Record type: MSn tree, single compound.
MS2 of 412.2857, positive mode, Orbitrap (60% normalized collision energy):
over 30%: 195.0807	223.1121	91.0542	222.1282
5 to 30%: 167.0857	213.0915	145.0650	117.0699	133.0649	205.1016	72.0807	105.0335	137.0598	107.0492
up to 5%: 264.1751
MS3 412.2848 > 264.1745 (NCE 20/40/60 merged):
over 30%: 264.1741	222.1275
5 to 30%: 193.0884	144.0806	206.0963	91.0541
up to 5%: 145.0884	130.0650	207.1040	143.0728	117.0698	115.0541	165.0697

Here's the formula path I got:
C26H38NO3+ -(C7H16O3)-> C19H22N+
Ion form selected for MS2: [M+H]+. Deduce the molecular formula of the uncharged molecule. C26H37NO3. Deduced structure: CC(C)C(=O)Oc1ccc(CO)cc1C(CCN(C(C)C)C(C)C)c1ccccc1. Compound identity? Fesoterodine.
